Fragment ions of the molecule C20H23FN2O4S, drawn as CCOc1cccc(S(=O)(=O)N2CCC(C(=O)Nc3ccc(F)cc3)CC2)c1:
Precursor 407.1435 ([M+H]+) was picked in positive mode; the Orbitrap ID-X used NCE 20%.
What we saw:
[126.055  2%; 185.027  3% [C8H9O3S+]; 214.053  30% [C9H12NO3S+]; 268.100  100% [C13H18NO3S+]; 296.095  65% [C14H18NO4S+]; 407.143  2% [C20H24FN2O4S+]]
